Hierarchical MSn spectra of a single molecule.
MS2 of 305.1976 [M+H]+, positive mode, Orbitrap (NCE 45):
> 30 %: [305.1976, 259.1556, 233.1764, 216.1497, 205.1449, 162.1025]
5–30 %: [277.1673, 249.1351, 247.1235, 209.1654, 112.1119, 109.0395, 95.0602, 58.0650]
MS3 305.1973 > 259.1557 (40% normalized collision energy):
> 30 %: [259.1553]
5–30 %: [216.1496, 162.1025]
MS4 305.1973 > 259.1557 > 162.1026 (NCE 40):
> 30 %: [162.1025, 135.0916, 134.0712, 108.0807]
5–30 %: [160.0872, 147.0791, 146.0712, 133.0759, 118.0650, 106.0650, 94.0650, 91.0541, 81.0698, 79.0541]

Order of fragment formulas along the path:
C16H25N4O2+ -(C2H6O)-> C14H19N4O+ -(C5H7NO)-> C9H12N3+
FORMULA	C16H24N4O2
SMILES	CCOC(=O)NC1CCN(c2ncnc3c2CCCC3)CC1
